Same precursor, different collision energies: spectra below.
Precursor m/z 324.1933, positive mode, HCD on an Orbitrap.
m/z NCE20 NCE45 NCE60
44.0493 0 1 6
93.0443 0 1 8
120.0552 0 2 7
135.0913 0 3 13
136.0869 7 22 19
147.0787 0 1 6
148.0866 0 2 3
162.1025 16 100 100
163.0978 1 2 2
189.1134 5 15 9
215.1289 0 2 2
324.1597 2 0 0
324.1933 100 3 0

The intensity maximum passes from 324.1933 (C17H22N7+) at low energy to 162.1025 (C9H12N3+) at high energy.
{"adduct": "[M+H]+", "fragments": "189.1134 C10H13N4+; 162.1025 C9H12N3+; 136.0869 C7H10N3+; 135.0913 C8H11N2+", "formula": "C17H21N7", "smiles": "Cc1cc(N2CCN(c3ncncc3C)CC2)n2nc(C)cc2n1"}
